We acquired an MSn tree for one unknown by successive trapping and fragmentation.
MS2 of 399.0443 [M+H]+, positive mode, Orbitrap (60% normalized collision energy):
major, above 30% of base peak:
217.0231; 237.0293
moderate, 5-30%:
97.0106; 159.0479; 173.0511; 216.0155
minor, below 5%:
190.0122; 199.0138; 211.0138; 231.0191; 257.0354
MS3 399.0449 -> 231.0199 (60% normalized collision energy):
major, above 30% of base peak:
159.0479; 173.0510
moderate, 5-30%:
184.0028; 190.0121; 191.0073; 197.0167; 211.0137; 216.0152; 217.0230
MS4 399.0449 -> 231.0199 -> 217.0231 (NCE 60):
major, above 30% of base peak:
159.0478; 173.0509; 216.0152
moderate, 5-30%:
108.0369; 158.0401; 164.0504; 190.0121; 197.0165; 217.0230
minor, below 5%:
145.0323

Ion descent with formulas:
C17H14F3N2O2S2+ -(C8H8O2S)-> C9H6F3N2S+
{"formula": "C17H13F3N2O2S2", "smiles": "O=C(Cc1cccs1)OC1CN(c2nc3c(C(F)(F)F)cccc3s2)C1"}
